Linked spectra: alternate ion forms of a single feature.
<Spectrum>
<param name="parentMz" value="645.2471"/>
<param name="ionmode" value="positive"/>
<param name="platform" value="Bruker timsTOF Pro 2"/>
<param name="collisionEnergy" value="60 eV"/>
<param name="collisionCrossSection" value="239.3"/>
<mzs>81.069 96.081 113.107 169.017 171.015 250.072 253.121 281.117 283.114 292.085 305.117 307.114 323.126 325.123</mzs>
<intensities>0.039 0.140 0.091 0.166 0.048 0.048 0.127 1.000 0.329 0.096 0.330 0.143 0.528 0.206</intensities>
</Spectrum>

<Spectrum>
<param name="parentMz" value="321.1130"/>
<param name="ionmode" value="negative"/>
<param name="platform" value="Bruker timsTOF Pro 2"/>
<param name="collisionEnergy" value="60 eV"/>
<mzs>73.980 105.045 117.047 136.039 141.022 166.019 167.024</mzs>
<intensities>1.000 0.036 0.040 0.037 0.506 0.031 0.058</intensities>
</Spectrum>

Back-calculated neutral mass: 322.1199 from 645.2471 as [2M+H]+; 322.1203 from 321.1130 as [M-H]-.
Q: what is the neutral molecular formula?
C15H19ClN4O2
Fragment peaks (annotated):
from the [2M+H]+ precursor, 292.085 C14H15ClN3O2+; 281.117 C13H18ClN4O+; 253.121 C12H18ClN4+; 169.017 C7H6ClN2O+; 96.081 C6H10N+
Annotated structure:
O=C(c1[nH]nc(C2CC2)c1Cl)N1C2CCC1CN(C)C(=O)C2
